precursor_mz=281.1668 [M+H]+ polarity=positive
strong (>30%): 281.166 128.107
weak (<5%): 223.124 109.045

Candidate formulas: C8H21FN8S (+0.5 ppm), C12H22F2N2O3 (-1.2 ppm), C15H21FN2O2 (+2.9 ppm), C13H26FO3P (-3.0 ppm), C8H18F2N8O (+8.4 ppm); 13 CHNOPSFCl formulas within 10 ppm
Candidate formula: C15H21FN2O2
Product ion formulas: 223.124 C12H16FN2O+; 128.107 C7H14NO+
Canonical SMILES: c1ccc(CNC(=O)CN2CC(C)OC(C)C2)c(F)c1
Which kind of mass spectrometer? Bruker timsTOF Pro 2
CE: 20 eV
Collision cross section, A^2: 169.5
